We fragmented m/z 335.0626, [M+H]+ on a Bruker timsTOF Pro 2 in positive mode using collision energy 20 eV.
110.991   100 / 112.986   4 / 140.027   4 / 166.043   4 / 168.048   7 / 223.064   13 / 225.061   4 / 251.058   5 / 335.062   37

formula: C16H15ClN2O2S
precursor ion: C16H16ClN2O2S+
smiles: c1(C(=O)N(C)C2CCN(c3ccccc3Cl)C2=O)cccs1
